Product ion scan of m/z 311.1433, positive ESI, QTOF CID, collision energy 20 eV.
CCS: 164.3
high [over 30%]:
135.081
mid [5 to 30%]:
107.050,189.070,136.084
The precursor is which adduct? [M+H]+
Neutral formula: C15H22N2O3S
What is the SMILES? CCOc1ccc(CNS(=O)(=O)N2CC3CCC2C3)cc1
